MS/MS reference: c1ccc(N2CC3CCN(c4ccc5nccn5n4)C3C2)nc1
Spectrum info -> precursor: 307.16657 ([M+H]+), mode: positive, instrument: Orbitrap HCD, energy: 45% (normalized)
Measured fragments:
67.05409|9%(C5H7+) 79.05404|4%(C6H7+) 91.05405|3% 94.06504|2%(C6H8N+) 95.06025|5%(C5H7N2+) 107.06027|25%(C6H7N2+) 120.05550|10%(C6H6N3+) 135.06639|7%(C6H7N4+) 145.07591|6%(C9H9N2+) 147.06645|13%(C7H7N4+) 169.07600|7%(C11H9N2+) 171.09175|3%(C11H11N2+) 173.10736|30%(C11H13N2+) 185.08214|5%(C10H9N4+) 186.10252|2%(C11H12N3+) 188.11816|3%(C11H14N3+) 201.11346|6%(C11H13N4+) 211.09817|2%(C12H11N4+) 213.11353|100%(C12H13N4+) 307.16647|51%(C17H19N6+)
